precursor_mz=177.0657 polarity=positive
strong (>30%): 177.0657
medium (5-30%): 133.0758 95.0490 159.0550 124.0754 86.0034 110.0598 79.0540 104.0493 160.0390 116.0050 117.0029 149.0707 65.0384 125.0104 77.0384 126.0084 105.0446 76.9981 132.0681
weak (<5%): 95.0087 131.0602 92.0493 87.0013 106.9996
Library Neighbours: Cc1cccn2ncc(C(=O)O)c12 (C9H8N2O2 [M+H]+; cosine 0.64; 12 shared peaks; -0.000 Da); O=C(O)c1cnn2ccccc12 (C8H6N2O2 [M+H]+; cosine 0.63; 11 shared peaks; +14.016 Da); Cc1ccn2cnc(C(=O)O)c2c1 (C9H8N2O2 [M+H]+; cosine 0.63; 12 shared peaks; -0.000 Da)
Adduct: [M+H]+
Candidate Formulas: C9H8N2O2 (-0.9 ppm), C4H9ClN6 (+4.0 ppm)
Formula: C9H8N2O2
Fragments: 160.0390 C9H6NO2+, 159.0550 C9H7N2O+, 149.0707 C8H9N2O+, 133.0758 C8H9N2+, 132.0681 C8H8N2+
Groups: carboxylic acid; pyridine; pyrazole
Smiles: c1cn2ncc(C(=O)O)c2cc1C
Instrument: Orbitrap ID-X
Collision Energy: stepped or merged NCE 20/30/60
